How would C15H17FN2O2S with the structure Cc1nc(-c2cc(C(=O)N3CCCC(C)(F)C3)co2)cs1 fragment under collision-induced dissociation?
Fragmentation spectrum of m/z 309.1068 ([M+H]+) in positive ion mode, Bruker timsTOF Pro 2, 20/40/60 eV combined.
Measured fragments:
94.995 18
122.991 3
136.022 30
164.017 31
192.013 100 C9H6NO2S+
289.102 41 C15H17N2O2S+
309.108 13 C15H18FN2O2S+
Ion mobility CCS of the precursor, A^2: 172.7
